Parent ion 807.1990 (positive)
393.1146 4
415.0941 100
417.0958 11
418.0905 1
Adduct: [2M+Na]+
Formula: C18H20N2O6S
Instrument: Bruker timsTOF Pro 2
Collision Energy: 20 eV
Ccs: 284.6
